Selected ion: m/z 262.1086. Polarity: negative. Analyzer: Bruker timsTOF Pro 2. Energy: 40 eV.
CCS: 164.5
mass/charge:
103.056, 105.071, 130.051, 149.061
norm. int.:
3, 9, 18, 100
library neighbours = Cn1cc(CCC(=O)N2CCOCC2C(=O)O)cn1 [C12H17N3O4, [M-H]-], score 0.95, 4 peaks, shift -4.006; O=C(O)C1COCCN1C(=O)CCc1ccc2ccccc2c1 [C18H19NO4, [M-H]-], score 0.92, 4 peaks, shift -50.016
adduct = [M-H]-
candidate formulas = C14H17NO4 (+0.5 ppm), C7H17N7O2S (-2.2 ppm), C8H18N5O3P (+4.4 ppm), C15H18FNS (+5.6 ppm), C5H16F3N7S (+7.1 ppm); 15 CHNOPSFCl formulas within 10 ppm
formula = C14H17NO4
fragments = 130.051 C5H8NO3-, 105.071 C8H9-, 103.056 C8H7-
smiles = C(Cc1ccccc1)C(=O)N1CCOCC1C(=O)O
name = 4-(3-phenylpropanoyl)morpholine-3-carboxylic acid
